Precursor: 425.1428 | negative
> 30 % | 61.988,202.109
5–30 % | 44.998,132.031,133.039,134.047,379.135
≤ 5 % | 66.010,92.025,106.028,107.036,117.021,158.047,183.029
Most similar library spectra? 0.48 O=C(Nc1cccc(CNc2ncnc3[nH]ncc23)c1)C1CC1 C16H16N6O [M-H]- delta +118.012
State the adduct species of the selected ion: [M+HCOO]-
Neutral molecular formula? C15H20N6O6
Major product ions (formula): 202.109 C10H12N5-; 134.047 C5H4N5-; 133.039 C5H3N5-; 132.031 C5H2N5-; 61.988 NO3-
Lost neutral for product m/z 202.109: C6H9NO8
Substructure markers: 134.047 = deprotonated adenine
Structural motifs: alcohol; nitro; imidazole; pyrimidine
What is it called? Trabodenoson
Output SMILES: O=[N+]([O-])OCC1OC(n2cnc3c(NC4CCCC4)ncnc32)C(O)C1O
Instrument: Orbitrap ID-X, MSn scans merged into one pseudo-MS2
CE: NCE 15/20/40/60 merged
